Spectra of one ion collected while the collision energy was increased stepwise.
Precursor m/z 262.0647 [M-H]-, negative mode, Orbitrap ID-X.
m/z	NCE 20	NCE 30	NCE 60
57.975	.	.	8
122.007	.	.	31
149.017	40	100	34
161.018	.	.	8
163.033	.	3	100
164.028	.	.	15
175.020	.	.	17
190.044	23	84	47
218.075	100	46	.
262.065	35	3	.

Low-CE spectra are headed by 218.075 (C11H12N3S-); high-CE spectra are headed by 163.033 (C8H7N2S-).
1. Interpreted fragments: 218.075 C11H12N3S-, 190.044 C9H8N3S-, 175.020 C8H5N3S-, 164.028 C7H6N3S-, 163.033 C8H7N2S-, 149.017 C7H5N2S-
2. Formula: C12H13N3O2S
3. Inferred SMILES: c12cc(C)sc1ncnc2N1CCCC1C(=O)O
